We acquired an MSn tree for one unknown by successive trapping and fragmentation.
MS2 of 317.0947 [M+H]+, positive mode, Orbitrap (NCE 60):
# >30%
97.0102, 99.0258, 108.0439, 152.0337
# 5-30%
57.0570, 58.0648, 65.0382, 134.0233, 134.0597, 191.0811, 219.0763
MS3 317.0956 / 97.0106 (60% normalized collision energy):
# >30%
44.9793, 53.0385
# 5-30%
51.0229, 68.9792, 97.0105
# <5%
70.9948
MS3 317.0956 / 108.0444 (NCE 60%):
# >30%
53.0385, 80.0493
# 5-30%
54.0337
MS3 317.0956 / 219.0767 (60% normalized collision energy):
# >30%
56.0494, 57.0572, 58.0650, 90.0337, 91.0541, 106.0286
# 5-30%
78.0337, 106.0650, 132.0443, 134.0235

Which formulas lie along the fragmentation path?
C16H17N2O3S+, minus C11H12N2O3 gives C5H5S+
C16H17N2O3S+, minus C10H11NO2S gives C6H6NO+
C16H17N2O3S+, minus C5H6S gives C11H11N2O3+
Neutral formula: C16H16N2O3S. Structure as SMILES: CN1CCOc2ccc(NC(=O)Cc3cccs3)cc2C1=O.
